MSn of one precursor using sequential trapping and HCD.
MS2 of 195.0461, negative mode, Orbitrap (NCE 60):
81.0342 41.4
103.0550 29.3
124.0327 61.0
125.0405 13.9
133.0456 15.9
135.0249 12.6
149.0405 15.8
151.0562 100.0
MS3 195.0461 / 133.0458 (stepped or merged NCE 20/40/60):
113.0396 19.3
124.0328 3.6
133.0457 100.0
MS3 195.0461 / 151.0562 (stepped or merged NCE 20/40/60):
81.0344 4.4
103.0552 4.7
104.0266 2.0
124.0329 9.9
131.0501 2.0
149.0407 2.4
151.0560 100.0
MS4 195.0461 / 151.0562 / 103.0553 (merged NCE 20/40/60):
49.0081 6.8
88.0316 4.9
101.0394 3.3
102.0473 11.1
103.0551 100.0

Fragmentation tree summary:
C10H8FO3-, minus CH2O3 gives C9H6F-
C10H8FO3-, minus CO2 gives C9H8FO-, minus CHFO gives C8H7-
1. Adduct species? [M-H]-
2. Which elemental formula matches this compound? C10H9FO3
3. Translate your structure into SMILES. O=C(O)C1CCc2ccc(F)cc2O1
